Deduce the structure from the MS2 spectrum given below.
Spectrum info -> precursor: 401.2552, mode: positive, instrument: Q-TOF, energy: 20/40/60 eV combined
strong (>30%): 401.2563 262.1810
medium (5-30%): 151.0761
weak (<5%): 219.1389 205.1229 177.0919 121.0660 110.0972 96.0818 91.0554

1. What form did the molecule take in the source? [M+H]+
2. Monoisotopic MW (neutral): 400.2474
3. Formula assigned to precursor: C22H33N4O3+
4. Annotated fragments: 262.1810 C16H24NO2+, 219.1389 C14H19O2+, 177.0919 C11H13O2+, 151.0761 C9H11O2+
5. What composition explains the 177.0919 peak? C11H13O2+
6. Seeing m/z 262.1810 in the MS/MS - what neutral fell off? C6H9N3O
7. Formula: C22H32N4O3
8. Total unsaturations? 9
9. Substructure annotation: amide, methoxy, tertiary amine, benzene ring, piperidine, pyrazole
10. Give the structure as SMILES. COc1cc(CCC2CCN(CC(=O)Nc3cc(C)nn3C)CC2)cc(OC)c1
